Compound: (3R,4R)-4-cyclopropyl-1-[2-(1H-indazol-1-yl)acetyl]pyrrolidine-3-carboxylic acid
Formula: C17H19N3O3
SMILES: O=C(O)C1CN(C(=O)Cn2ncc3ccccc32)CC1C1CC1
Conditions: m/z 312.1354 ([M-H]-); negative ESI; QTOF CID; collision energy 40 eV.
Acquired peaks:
# Product m/z;Intensity;annotation
77.0392;15;C6H5-
102.0336;12;C7H4N-
116.0367;31;C4H6NO3-
131.0612;69;C8H7N2-
149.0998;13;
154.0882;100;C8H12NO2-
180.0786;15;
